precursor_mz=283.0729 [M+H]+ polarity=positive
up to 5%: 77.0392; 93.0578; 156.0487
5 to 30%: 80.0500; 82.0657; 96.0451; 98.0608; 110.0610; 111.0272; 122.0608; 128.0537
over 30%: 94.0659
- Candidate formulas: C10H13F3N2O2S (+2.3 ppm), C7H15ClN6O2S (-3.4 ppm), C15H11ClN4 (-5.7 ppm), C9H11N6O3P (+9.2 ppm); 42 CHNOPSFCl formulas within 10 ppm
- Molecular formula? C10H13F3N2O2S
- Elemental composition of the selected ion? C10H14F3N2O2S+
- Identify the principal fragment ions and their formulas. 98.0608 C5H8NO+, 93.0578 C6H7N+, 82.0657 C5H8N+, 80.0500 C5H6N+
- Which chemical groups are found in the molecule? amide; lactam; thioether; trifluoromethyl
- Structure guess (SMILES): CC12CCC(=O)N1C(C(=O)NCC(F)(F)F)CS2
- Instrument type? Bruker timsTOF Pro 2
- Energy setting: 60 eV
- Collision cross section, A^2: 153.9
